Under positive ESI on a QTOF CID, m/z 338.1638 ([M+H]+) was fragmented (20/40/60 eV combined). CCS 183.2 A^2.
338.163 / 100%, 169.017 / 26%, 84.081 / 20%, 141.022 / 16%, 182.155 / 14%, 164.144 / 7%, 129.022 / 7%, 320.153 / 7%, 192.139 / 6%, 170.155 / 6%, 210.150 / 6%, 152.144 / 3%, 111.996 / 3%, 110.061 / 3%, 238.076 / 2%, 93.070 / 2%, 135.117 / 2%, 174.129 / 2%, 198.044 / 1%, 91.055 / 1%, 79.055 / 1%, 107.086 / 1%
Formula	C17H24ClN3O2
Fragments	320.153 C17H23ClN3O+, 192.139 C12H18NO+, 182.155 C11H20NO+, 169.017 C7H6ClN2O+, 164.144 C11H18N+, 141.022 C6H6ClN2+, 129.022 C5H6ClN2+, 84.081 C5H10N+
Rdbe	7
Smiles	O=C(CN1CCCC1C1CCCCC1O)Nc1ccc(Cl)cn1
